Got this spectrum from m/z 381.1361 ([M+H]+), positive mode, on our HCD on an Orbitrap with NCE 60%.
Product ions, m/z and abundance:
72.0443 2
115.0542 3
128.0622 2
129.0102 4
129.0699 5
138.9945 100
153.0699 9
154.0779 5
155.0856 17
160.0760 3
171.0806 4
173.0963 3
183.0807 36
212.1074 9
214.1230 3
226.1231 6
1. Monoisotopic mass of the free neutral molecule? 380.1292
2. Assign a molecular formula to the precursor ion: C22H22ClN2O2+
3. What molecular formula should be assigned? C22H21ClN2O2
4. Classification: Benzenoids > Benzene and substituted derivatives > Benzoyl derivatives
5. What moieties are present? amide, benzene ring, aryl chloride
6. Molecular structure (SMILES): O=C(c1ccc(Cl)cc1)N1CCC(=Cc2ccc(C3=NCCO3)cc2)CC1
